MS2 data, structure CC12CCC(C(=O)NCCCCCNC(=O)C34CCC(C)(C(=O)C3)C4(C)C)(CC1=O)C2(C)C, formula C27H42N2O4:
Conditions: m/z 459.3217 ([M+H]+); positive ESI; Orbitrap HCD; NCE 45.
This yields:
Mass,abundance,label
67.0541,2,C5H7+
81.0697,11,C6H9+
86.0963,13,C5H12N+
123.1167,100,C9H15+
179.1067,14,C11H15O2+
264.1958,10,C16H26NO2+
